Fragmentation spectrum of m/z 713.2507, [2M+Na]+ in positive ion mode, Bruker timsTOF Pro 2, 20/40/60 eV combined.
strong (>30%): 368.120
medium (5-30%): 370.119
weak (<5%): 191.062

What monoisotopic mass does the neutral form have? 345.1311. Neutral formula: C18H20FN3OS. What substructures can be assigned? urea, benzene ring, thiazole, aryl fluoride. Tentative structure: Cc1csc(C(NC(=O)NC2(c3ccccc3F)CC2)C2CC2)n1.
